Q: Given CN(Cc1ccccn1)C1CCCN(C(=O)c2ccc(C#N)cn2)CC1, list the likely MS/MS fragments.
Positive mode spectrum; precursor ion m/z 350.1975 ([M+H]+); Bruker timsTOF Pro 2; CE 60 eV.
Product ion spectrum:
<x>76.0188 79.0550 80.0505 92.0502 103.0296 121.0405 131.0255</x>
<RelativeIntensity>0.03 0.03 0.04 0.09 1.00 0.10 0.12</RelativeIntensity>
<assignment>"C5H2N+" "C6H7+" "C5H6N+" "C6H6N+" "C6H3N2+" "C6H5N2O+" "C7H3N2O+"</assignment>
